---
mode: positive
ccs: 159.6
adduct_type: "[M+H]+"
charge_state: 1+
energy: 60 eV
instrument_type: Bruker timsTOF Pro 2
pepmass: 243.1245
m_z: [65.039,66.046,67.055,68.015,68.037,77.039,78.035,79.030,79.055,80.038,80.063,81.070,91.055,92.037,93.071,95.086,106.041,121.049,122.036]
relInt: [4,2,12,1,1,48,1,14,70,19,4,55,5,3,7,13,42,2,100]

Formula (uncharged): C13H14N4O. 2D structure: c1cc(-c2noc(CC3CCC4CC34)n2)ncn1.
